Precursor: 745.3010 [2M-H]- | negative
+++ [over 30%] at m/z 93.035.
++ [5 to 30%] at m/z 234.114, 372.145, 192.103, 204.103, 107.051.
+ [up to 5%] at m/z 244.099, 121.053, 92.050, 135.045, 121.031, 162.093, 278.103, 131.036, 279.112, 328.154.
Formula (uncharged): C20H23NO6. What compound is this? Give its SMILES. Cc1oc(C(=O)N(CC(=O)O)C2CCOCC2)cc1COc1ccccc1. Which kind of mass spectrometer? Bruker timsTOF Pro 2. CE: 60 eV. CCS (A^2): 270.6.
